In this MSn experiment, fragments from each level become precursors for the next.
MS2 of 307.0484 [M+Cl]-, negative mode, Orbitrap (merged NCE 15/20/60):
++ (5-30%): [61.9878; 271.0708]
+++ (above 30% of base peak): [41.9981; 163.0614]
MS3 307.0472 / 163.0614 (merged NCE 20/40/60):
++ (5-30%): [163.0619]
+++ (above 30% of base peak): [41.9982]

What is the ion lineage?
C9H13Cl2N6O2-, minus C2H6Cl2N2O gives C7H7N4O-
Molecular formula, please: C9H13ClN6O2
SMILES: Cc1ncc(CNC(=O)N(CCCl)N=O)c(N)n1
Name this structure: Nimustine
